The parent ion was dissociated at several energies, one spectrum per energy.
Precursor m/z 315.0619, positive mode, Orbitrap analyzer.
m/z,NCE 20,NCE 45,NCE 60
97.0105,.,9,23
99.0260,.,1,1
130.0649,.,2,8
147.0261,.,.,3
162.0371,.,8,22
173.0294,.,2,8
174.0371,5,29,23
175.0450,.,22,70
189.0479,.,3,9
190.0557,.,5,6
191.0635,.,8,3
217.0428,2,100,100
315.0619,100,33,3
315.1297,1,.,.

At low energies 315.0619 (C16H15N2OS2+) dominates the spectrum; 217.0428 (C11H9N2OS+) does so at high energies.
Q: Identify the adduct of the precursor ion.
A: [M+H]+
Q: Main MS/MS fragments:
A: 217.0428 C11H9N2OS+, 175.0450 C10H9NS+, 174.0371 C10H8NS+, 162.0371 C9H8NS+, 97.0105 C5H5S+
Q: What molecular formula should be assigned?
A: C16H14N2OS2
Q: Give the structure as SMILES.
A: O=C(Cc1ccsc1)NCc1ccnc(-c2cccs2)c1
